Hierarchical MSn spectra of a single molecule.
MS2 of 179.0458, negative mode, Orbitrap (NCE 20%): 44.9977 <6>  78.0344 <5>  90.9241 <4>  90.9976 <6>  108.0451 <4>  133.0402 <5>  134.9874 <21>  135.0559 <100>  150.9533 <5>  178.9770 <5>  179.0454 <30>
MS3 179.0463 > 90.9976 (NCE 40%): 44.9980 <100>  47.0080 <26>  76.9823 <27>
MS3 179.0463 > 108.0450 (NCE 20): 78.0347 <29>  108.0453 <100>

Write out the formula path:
C8H7N2O3- -(C2HNO2)-> C6H6NO-
Adduct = [M-H]-
Formula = C8H8N2O3
Smiles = O=C(O)CNC(=O)c1cccnc1
Name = Nicotinuric acid
